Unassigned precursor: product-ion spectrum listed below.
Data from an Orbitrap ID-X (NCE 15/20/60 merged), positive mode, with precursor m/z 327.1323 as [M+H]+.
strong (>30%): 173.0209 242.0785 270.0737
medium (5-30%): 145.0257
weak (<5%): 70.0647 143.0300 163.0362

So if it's [M+H]+, the molecule itself is 327.1323 - 1.0073 = 326.1250 Da.
Accurate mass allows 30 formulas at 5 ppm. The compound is C16H17F3N2O2 (+2.5 ppm, 8 rings plus double bonds).
Explained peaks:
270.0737 C13H11F3NO2+, loss of C3H7N
242.0785 C12H11F3NO+, loss of C4H7NO
173.0209 C8H4F3O+, loss of C8H14N2O
145.0257 C7H4F3+, loss of C9H14N2O2
This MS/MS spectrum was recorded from O=C(NC1CC1)C1CCCN1C(=O)c1cccc(C(F)(F)F)c1, which has the formula C16H17F3N2O2.
